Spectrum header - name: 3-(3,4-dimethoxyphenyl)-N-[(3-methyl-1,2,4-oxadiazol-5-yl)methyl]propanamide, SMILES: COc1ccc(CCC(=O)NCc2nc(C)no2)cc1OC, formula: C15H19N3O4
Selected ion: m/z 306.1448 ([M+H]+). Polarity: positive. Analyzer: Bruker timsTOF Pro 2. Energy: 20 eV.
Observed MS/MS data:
<pre>
    {114.0673, 9} = C4H8N3O+
    {151.0763, 100} = C9H11O2+
    {165.0914, 2} = C10H13O2+
    {193.0868, 27} = C11H13O3+
</pre>
Ion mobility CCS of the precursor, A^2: 162.6
